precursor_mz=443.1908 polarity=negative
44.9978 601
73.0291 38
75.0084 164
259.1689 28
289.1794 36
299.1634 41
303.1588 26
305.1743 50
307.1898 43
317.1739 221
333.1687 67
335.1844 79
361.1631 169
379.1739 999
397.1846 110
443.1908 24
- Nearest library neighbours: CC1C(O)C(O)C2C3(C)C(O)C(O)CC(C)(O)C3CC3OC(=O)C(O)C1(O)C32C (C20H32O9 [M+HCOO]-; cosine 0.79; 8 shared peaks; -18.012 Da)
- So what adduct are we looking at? [M+HCOO]-
- Formula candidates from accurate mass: C9H23F5N10O2 (+0.1 ppm), C14H31FN6O2S2 (-2.0 ppm), C20H30O8 (-3.7 ppm), C16H34N2O5S2 (+4.2 ppm), C25H23FN4 (+4.8 ppm); 44 CHNOPSFCl formulas within 5 ppm
- Which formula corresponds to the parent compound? C20H30O8
- What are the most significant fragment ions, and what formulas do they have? 379.1739 C20H27O7-; 317.1739 C19H25O4-; 44.9978 CHO2-
- Molecular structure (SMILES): CC1=C2CC3OC(=O)C(O)C4(O)C(C)C(O)C(O)C(C2(C)C(O)C(O)C1)C34C
- Instrument: Orbitrap ID-X
- Collision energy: NCE 30
